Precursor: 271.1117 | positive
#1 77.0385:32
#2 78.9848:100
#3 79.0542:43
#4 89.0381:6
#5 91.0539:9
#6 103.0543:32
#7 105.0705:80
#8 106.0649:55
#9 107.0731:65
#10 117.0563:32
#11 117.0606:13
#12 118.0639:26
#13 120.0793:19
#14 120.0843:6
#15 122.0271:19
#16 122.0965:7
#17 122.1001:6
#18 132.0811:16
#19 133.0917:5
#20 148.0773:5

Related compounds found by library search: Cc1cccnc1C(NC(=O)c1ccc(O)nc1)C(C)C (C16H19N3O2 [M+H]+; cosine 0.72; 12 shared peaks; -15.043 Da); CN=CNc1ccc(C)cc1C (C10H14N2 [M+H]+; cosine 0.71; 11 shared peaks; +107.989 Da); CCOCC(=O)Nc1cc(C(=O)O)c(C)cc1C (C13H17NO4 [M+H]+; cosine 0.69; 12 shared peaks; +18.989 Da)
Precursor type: [M+H]+
Formulas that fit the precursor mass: C12H18N2O3S (+2.3 ppm), C14H19ClO3 (+8.0 ppm), C14H16F2O3 (-8.6 ppm); 27 CHNOPSFCl formulas within 10 ppm
Suggest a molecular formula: C12H18N2O3S
Marker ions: 77.0385 = phenyl
Detected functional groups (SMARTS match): amide; sulfonamide; benzene ring
Elucidated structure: Cc1cccc(C)c1NC(=O)CN(C)S(C)(=O)=O
Instrument: Bruker timsTOF Pro 2
CE: 60 eV
CCS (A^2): 155.9
